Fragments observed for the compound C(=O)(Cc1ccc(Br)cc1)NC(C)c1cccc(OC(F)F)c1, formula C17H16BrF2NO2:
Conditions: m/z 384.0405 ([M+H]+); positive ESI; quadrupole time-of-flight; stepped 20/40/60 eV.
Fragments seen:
# high (30-100%)
103.055 [C8H7+], 121.065, 168.965, 171.062 [C9H9F2O+], 213.987
# mid (5-30%)
77.039 [C6H5+], 91.055 [C7H7+], 93.070 [C7H9+], 131.050 [C9H7O+], 193.102, 384.041 [C17H17BrF2NO2+]
# low (0-5%)
148.076
